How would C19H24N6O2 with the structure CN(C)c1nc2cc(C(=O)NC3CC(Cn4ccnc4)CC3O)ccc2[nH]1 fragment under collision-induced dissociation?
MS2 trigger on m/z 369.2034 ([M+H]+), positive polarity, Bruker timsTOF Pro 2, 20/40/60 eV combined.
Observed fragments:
119.0605: 2% <C7H7N2+>, 131.0610: 21% <C8H7N2+>
133.0764: 4% <C8H9N2+>, 137.0712: 8% <C7H9N2O+>
145.0643: 10%, 147.0798: 7%
160.0874: 37% <C9H10N3+>, 162.1029: 27% <C9H12N3+>
188.0824: 100% <C10H10N3O+>, 205.1085: 7% <C10H13N4O+>
290.1428: 4% <C17H16N5+>, 294.1444: 8%
301.1661: 29% <C16H21N4O2+>, 369.2036: 80% <C19H25N6O2+>
